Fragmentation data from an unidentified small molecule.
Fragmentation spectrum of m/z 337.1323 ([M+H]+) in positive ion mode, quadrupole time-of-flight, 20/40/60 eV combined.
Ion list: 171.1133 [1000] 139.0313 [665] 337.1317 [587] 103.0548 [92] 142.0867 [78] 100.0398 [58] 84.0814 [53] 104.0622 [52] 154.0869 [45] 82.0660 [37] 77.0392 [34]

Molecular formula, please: C17H21ClN2O3. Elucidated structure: C1C(CN2CCOC2=O)CCN1C(=O)Cc1ccc(C)cc1Cl.
